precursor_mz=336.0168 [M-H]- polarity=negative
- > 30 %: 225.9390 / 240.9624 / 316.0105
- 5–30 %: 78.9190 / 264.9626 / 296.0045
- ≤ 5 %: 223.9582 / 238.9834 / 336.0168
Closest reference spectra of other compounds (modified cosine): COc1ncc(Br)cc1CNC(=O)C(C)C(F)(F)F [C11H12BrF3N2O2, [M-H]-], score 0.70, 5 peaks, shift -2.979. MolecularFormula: C11H14BrF2N3O2. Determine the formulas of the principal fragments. 316.0105 C11H12BrFN3O2-, 296.0045 C11H11BrN3O2-, 240.9624 C8H6BrN2O2-, 223.9582 C8H5BrN2O-, 78.9190 Br-. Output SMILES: COc1ncc(NC(=O)N(C)CC(F)F)c(C)c1Br. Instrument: Bruker timsTOF Pro 2. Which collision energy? 20/40/60 eV combined. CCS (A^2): 163.8.
